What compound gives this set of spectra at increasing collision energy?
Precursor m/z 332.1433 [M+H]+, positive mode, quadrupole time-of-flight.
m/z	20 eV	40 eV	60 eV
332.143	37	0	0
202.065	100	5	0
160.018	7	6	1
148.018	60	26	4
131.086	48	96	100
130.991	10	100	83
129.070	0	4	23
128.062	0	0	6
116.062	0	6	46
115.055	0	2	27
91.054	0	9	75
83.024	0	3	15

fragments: 131.086 C10H11+, 130.991 C3H3N2O2S+, 129.070 C10H9+, 116.062 C9H8+, 115.055 C9H7+, 91.054 C7H7+
formula: C17H21N3O2S
smiles: Cc1ccc2c(c1)CCC2NS(=O)(=O)c1cnn(C2CCC2)c1
